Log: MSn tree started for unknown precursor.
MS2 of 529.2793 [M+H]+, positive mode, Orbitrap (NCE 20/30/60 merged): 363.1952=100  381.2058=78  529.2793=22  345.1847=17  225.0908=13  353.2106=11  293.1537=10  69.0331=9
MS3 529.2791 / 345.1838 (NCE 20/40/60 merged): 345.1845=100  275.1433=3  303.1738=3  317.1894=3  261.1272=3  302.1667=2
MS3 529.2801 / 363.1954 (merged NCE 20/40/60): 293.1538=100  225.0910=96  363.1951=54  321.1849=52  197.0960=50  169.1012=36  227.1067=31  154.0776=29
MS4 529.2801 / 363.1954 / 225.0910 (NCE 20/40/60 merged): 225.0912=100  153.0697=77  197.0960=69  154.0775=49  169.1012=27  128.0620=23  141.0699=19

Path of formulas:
C30H41O8+, minus C6H16O6 gives C24H25O2+
C30H41O8+, minus C6H14O5 gives C24H27O3+, minus C9H14O gives C15H13O2+
Give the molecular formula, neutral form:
C30H40O8
Inferred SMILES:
CC(CC(=O)CC(C)C1CC(=O)C2(C)C3=C(C(=O)C(O)C12C)C1(C)CCC(=O)C(C)(C)C1CC3=O)C(=O)O
Identify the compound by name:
Deacetyl ganoderic acid F
